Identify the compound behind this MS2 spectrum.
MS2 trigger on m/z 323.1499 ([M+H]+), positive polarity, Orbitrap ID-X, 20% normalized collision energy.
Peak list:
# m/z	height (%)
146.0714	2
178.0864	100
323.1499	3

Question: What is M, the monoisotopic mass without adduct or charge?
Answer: 322.1430
Question: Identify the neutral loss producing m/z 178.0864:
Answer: C8H7N3
Question: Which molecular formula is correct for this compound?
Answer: C18H18N4O2
Question: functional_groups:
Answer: amide; methoxy; benzene ring; pyridine; imidazole
Question: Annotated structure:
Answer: COc1ccc(C(=O)NCCn2ccnc2-c2cccnc2)cc1
